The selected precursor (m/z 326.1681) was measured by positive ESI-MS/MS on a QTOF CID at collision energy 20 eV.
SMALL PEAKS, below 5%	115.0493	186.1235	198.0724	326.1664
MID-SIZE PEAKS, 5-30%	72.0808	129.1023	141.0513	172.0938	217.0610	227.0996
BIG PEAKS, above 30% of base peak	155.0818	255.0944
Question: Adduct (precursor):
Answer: [M+H]+
Question: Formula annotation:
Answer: C16H21F2N3O2
Question: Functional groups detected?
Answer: amide; urea; benzene ring; pyrrolidine; aryl fluoride
Question: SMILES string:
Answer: CC(c1cc(F)ccc1F)N(C)C(=O)NCC(=O)N1CCCC1
Question: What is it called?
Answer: 1-[1-(2,5-difluorophenyl)ethyl]-1-methyl-3-[2-oxo-2-(pyrrolidin-1-yl)ethyl]urea
